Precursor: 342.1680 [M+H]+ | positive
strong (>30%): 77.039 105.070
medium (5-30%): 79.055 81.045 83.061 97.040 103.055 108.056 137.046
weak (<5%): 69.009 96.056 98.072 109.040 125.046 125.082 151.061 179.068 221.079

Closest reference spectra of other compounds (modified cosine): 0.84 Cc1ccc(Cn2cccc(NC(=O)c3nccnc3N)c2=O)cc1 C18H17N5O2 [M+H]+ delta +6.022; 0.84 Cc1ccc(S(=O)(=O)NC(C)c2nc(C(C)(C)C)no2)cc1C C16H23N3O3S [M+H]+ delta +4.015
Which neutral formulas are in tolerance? C11H22F3N7S (-0.7 ppm), C16H19N7O2 (+2.1 ppm), C18H25F2NOS (-5.2 ppm), C14H18F3N7 (+9.2 ppm); 45 CHNOPSFCl formulas within 10 ppm
What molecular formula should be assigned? C16H19N7O2
Characteristic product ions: 77.039 = phenyl
Enter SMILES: Cc1nc(Cn2nnc(NC(=O)NC(C)c3ccccc3)c2C)no1
MS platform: Bruker timsTOF Pro 2
Which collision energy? 60 eV
CCS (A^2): 181.6
